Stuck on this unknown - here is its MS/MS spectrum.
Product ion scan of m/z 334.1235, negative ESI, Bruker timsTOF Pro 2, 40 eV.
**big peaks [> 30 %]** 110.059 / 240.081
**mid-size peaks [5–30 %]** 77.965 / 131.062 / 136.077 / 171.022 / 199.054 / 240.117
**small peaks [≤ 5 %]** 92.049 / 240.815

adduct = [M-H]-
neutral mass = 335.1304
precursor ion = C16H20N3O3S-
fragments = 240.117 C11H18N3OS-; 240.081 C10H14N3O2S-; 199.054 C8H11N2O2S-; 131.062 C8H7N2-; 77.965 NO2S-
formula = C16H21N3O3S
rdbe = 8
groups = amide; aniline nitrogen; sulfonamide; benzene ring; piperazine; alkyne
name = 2-[4-(hex-5-ynoyl)piperazin-1-yl]benzene-1-sulfonamide
smiles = C#CCCCC(=O)N1CCN(c2ccccc2S(N)(=O)=O)CC1
